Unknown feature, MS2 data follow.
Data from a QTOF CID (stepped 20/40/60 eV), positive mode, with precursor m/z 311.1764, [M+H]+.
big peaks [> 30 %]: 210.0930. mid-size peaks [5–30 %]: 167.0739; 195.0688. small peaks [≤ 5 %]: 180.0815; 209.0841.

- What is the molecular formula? C19H22N2O2
- Elucidated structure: Cc1ccc(Nc2ccccc2C(=O)N2CCC(CO)C2)cc1
- Name: (1-{2-[(4-methylphenyl)amino]benzoyl}pyrrolidin-3-yl)methanol
